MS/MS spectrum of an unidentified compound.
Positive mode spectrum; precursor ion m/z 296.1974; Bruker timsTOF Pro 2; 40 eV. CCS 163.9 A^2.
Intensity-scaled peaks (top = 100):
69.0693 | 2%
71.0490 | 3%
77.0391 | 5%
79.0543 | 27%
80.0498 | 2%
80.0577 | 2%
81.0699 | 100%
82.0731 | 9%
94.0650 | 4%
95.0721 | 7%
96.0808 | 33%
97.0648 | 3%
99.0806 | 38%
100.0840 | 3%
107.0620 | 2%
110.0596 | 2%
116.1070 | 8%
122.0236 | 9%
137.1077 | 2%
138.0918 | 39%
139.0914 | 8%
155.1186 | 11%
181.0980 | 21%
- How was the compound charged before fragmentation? [M+H]+
- Computed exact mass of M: 295.1896
- m/z 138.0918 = C8H12NO+
- Product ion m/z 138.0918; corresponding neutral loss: C7H14N2O2
- MolecularFormula: C15H25N3O3
- How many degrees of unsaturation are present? 5
- Substructures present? urea
- What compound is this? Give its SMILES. Cc1noc(C)c1C(C)CNC(=O)NC1CCCOCC1
- Annotated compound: 3-[2-(3,5-dimethyl-1,2-oxazol-4-yl)propyl]-1-(oxepan-4-yl)urea
